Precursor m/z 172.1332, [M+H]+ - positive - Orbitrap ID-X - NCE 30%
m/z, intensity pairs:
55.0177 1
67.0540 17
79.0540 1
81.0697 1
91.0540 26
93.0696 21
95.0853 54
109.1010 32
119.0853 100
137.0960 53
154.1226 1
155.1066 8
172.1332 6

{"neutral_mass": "171.1259", "precursor_ion": "C9H18NO2+", "fragments": "137.0960 C9H13O+; 119.0853 C9H11+; 95.0853 C7H11+", "formula": "C9H17NO2", "rdbe": "2", "groups": "carboxylic acid; primary amine", "smiles": "NC1CCCCC1CCC(=O)O", "name": "3-(2-aminocyclohexyl)propanoic acid"}
